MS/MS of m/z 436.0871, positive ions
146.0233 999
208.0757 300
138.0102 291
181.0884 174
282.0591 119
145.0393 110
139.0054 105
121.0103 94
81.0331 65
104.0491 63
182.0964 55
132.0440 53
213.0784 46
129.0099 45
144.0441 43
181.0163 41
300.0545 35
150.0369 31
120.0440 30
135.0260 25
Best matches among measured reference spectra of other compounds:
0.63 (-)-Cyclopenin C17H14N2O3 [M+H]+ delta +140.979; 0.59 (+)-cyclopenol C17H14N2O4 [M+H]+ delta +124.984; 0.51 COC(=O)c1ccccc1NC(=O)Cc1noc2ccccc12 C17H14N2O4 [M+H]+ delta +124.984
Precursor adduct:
[M+H]+
From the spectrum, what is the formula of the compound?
C23H18ClN3O2S
Substructures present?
amide; lactam; thioether; benzene ring; aryl chloride
In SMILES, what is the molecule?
O=C(NN=Cc1ccc(Cl)cc1)c1ccc(N2C(=O)CSC2c2ccccc2)cc1
Which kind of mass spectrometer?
Orbitrap ID-X
Energy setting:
NCE 60%
